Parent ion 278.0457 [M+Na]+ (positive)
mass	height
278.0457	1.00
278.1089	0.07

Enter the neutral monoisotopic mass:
255.0565
Molecular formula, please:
C11H13NO4S
Instrument:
Orbitrap ID-X
CE:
20% (normalized)
